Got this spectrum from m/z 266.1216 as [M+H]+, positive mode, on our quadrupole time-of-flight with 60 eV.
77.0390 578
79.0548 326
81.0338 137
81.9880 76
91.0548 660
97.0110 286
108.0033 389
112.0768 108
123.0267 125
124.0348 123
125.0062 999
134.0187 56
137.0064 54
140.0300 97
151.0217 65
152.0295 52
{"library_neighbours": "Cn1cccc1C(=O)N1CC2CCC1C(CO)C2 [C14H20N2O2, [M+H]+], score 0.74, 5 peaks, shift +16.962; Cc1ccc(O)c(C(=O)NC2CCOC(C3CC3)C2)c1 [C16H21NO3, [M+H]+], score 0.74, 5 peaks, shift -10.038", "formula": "C14H19NO2S", "groups": "amide; thioether; benzene ring", "smiles": "CSc1ccc(OC(C)C(=O)NC2CC2C)cc1"}
